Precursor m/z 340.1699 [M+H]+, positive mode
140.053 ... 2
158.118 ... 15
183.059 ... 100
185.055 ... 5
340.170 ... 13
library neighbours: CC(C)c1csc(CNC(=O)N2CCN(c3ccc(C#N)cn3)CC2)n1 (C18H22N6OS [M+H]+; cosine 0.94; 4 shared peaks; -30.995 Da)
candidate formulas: C12H24F2N5O2P (-2.8 ppm), C16H25N3O3S (+2.8 ppm), C13H23F2N3O5 (+6.0 ppm), C13H29N3O3S2 (-7.1 ppm), C13H27ClFN5S (-9.9 ppm); 41 CHNOPSFCl formulas within 10 ppm
formula: C16H25N3O3S
smiles: s1c(CC)cnc1CCNC(=O)N1CC(C)OC2(CCOC2)C1
instrument: Bruker timsTOF Pro 2
collision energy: 20 eV
ccs: 184.9
